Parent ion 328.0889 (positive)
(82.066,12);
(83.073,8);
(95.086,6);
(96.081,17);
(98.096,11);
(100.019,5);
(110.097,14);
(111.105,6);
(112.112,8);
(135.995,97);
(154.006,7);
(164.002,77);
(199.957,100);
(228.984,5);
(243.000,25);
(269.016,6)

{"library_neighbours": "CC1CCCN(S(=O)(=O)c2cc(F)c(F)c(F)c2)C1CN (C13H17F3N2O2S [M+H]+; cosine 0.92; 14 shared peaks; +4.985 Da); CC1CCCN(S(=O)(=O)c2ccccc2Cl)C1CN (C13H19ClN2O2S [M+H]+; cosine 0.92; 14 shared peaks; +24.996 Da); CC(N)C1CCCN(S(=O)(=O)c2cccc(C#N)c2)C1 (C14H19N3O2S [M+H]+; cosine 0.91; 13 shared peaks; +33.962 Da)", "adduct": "[M+H]+", "candidate_formulas": "C14H18ClN3O2S (+2.4 ppm), C18H15FNO2P (-2.5 ppm), C10H17NO11 (+4.5 ppm), C9H18ClF4N3OS (+6.4 ppm); 73 CHNOPSFCl formulas within 10 ppm", "formula": "C14H18ClN3O2S", "precursor_ion": "C14H19ClN3O2S+", "fragments": "243.000 C9H8ClN2O2S+; 199.957 C7H3ClNO2S+; 135.995 C7H3ClN+", "groups": "primary amine, nitrile, sulfonamide, benzene ring, piperidine, aryl chloride", "smiles": "CC1CCCN(S(=O)(=O)c2ccc(C#N)c(Cl)c2)C1CN", "name": "4-{[2-(aminomethyl)-3-methylpiperidin-1-yl]sulfonyl}-2-chlorobenzonitrile", "instrument": "Bruker timsTOF Pro 2", "collision_energy": "40 eV", "ccs": "180.8"}
